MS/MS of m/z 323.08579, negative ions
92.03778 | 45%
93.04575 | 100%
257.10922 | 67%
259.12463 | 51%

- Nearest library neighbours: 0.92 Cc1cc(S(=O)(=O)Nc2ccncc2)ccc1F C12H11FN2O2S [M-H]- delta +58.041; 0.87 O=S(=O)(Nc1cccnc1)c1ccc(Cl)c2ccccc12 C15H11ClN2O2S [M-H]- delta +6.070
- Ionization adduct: [M-H]-
- What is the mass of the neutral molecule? 324.0932
- Formula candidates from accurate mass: C10H17F5N2O2S (-0.1 ppm), C9H20Cl2F2N4O2 (-0.2 ppm), C18H16N2O2S (-0.6 ppm), C12H18ClF5O2 (+4.7 ppm); 37 CHNOPSFCl formulas within 5 ppm
- Anyone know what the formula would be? C18H16N2O2S
- Write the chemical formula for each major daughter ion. 93.04575 C5H5N2-, 92.03778 C5H4N2-
- Which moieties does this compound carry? sulfonamide; benzene ring; pyridine
- Assigned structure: Cc1ccc(-c2ccc(S(=O)(=O)Nc3cccnc3)cc2)cc1
- MS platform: Orbitrap ID-X
- Which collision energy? 60% (normalized)
